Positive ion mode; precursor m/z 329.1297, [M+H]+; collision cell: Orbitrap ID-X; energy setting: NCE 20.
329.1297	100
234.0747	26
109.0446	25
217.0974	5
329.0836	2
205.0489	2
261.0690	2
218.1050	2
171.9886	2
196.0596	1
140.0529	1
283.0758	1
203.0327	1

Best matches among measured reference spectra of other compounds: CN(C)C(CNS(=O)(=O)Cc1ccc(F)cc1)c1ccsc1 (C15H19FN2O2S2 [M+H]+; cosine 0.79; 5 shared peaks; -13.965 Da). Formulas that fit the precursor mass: C18H17FN2O3 (+0.3 ppm), C13H18ClFN6O (+2.9 ppm), C21H16N2O2 (+3.8 ppm), C10H24N4O4S2 (-4.5 ppm); 30 CHNOPSFCl formulas within 5 ppm. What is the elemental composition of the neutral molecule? C18H17FN2O3. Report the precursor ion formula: C18H18FN2O3+. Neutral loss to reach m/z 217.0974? C6H5FO. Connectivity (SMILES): CN1C(=O)CCc2cc(NC(=O)COc3ccc(F)cc3)ccc21.
